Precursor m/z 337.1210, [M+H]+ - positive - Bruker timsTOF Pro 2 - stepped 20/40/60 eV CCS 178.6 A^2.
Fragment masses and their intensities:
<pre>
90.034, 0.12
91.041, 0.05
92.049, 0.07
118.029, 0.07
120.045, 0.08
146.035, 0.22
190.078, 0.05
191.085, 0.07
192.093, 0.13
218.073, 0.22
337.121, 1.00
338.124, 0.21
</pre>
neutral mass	336.1135
precursor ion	C17H14FN6O+
fragments	218.073 C11H9FN3O+; 192.093 C10H11FN3+; 190.078 C10H9FN3+; 146.035 C7H4N3O+
formula	C17H13FN6O
rdbe	14
groups	amide, benzene ring, imidazole, aryl fluoride
smiles	Cn1cnc(-c2ccc(F)cc2)c1NC(=O)c1cccc2nn[nH]c12
